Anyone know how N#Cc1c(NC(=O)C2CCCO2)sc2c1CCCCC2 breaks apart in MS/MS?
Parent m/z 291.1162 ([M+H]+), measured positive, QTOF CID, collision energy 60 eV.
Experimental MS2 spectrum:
mid (5-30%): m/z 91.053	103.053	115.054	122.006 [C6H4NS+]	130.065	137.016 [C6H5N2S+]	139.033	143.060	143.074	157.077	169.077
high (30-100%): m/z 71.049 [C4H7O+]
CCS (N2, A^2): 168.4
